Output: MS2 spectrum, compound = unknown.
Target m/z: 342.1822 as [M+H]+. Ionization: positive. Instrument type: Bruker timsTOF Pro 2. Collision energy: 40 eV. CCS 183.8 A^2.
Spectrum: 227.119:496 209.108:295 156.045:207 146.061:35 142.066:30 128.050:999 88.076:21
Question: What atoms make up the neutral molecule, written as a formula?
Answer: C19H23N3O3
Question: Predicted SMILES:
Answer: CC(C)C(NC(=O)c1nccc2ccccc12)C(=O)N1CCOCC1
Question: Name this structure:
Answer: N-[3-methyl-1-(morpholin-4-yl)-1-oxobutan-2-yl]isoquinoline-1-carboxamide
